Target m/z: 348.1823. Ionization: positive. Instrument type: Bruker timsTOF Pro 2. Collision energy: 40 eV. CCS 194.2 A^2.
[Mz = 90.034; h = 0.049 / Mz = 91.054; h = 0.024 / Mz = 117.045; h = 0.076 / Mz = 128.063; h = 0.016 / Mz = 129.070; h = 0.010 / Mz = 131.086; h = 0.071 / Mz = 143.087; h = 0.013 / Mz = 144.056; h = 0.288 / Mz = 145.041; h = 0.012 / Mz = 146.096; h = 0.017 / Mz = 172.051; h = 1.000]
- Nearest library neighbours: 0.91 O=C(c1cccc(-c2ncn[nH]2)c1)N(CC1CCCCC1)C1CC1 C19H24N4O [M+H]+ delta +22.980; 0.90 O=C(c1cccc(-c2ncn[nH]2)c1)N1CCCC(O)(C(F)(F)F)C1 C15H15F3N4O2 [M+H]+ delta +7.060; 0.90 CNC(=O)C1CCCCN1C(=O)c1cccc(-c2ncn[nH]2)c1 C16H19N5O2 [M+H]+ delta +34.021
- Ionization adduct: [M+H]+
- Computed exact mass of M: 347.1746
- Formulas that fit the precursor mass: C20H21N5O (+1.2 ppm), C13H27F2NO7 (-1.5 ppm), C10H27F2N7S2 (+3.7 ppm), C17H27F2NO2S (+5.7 ppm); 40 CHNOPSFCl formulas within 10 ppm
- So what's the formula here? C20H21N5O
- Annotated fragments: 172.051 C9H6N3O+, 144.056 C8H6N3+, 131.086 C10H11+
- Characteristic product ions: 91.054 = benzyl/tropylium
- Unsaturation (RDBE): 13
- Compound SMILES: NCC1CN(C(=O)c2cccc(-n3cncn3)c2)CC1c1ccccc1
